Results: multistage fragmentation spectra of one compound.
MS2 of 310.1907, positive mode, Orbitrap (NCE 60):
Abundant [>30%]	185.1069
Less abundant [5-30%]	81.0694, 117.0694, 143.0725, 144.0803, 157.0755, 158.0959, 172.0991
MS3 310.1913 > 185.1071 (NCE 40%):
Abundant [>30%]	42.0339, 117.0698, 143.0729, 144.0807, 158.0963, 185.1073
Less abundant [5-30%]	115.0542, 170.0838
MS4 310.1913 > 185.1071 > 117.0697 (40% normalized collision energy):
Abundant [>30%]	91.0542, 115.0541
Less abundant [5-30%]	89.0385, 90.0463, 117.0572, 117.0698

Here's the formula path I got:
C19H24N3O+ -(C7H11NO)-> C12H13N2+
{"adduct": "[M+H]+", "formula": "C19H23N3O", "name": "N-{2-[4-(1-methyl-1H-pyrazol-5-yl)phenyl]ethyl}cyclohex-3-ene-1-carboxamide", "smiles": "Cn1nccc1-c1ccc(CCNC(=O)C2CC=CCC2)cc1"}
